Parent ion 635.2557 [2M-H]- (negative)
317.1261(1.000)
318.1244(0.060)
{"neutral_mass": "318.1328", "formula": "C15H18N4O4", "instrument": "Bruker timsTOF Pro 2", "collision_energy": "40 eV", "ccs": "252.6"}
